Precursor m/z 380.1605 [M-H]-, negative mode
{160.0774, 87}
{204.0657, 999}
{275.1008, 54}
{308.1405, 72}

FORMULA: C21H23N3O4
FRAGMENTS: 308.1405 C18H18N3O2-, 204.0657 C11H10NO3-, 160.0774 C10H10NO-
SMILES: CC(OC(=O)c1cccc(N2CCCC2=O)c1)C(=O)NCCc1ccncc1
INSTRUMENT: Bruker timsTOF Pro 2
COLLISION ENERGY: 20 eV
CCS: 192.0
